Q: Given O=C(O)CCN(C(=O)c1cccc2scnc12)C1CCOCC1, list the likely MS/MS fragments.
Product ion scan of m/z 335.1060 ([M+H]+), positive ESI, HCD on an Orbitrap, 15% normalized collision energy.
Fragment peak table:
strong (>30%): 180.011 233.038 251.049 335.106
medium (5-30%): 161.017 162.001 245.074 263.049 317.096
weak (<5%): 85.064 191.027 263.085
